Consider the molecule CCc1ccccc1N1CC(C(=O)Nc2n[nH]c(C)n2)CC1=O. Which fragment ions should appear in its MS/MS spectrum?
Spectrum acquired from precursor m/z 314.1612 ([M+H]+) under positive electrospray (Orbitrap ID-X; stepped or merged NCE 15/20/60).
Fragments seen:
strong (>30%): 119.0729 [C8H9N+] 134.0964 [C9H12N+] 181.0720 [C7H9N4O2+]
medium (5-30%): 99.0665 [C3H7N4+] 118.0651 [C8H8N+] 135.0665 [C6H7N4+] 153.0771 [C6H9N4O+] 216.1021 [C13H14NO2+] 314.1614 [C16H20N5O2+]
weak (<5%): 111.0665 [C4H7N4+] 125.0458 [C4H5N4O+]
